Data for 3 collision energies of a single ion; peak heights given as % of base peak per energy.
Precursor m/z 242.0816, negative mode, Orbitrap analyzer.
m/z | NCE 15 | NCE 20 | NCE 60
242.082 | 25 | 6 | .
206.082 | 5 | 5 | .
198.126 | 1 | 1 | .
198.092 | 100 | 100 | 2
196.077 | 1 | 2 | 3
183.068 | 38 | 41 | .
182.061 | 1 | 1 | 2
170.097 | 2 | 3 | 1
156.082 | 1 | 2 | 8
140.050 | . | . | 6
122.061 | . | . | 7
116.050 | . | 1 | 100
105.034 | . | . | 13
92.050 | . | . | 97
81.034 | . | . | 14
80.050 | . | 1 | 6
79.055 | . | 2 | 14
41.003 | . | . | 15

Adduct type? [M-H]-
Peak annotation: 198.092 C13H12NO-, 183.068 C12H9NO-, 105.034 C7H5O-, 92.050 C6H6N-, 79.055 C6H7-
Which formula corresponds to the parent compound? C14H13NO3
Best-matching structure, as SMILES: Cc1cc(=O)n(-c2ccccc2)c(C)c1C(=O)O
